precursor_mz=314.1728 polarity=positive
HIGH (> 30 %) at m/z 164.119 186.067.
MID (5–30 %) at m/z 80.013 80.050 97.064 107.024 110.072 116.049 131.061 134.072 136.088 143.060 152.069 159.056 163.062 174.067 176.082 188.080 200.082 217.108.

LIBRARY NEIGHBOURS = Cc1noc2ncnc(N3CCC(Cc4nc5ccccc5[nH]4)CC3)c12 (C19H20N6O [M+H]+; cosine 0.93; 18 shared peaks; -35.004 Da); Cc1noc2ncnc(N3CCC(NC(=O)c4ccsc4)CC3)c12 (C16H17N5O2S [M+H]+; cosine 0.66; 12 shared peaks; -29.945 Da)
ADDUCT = [M+H]+
CANDIDATE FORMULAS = C15H19N7O (+1.3 ppm), C14H23N3O5 (+5.6 ppm), C10H25FN5O3P (-7.6 ppm); 28 CHNOPSFCl formulas within 10 ppm
FORMULA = C15H19N7O
FRAGMENTS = 217.108 C11H13N4O+; 200.082 C11H10N3O+; 188.080 C10H10N3O+; 186.067 C10H8N3O+; 174.067 C9H8N3O+; 164.119 C9H14N3+; 136.088 C7H10N3+; 110.072 C5H8N3+
RDBE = 10
SMILES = C1(Cc2nncn2C)CCN(c2ncnc3onc(C)c23)CC1
INSTRUMENT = Bruker timsTOF Pro 2
COLLISION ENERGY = 40 eV
CCS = 167.2
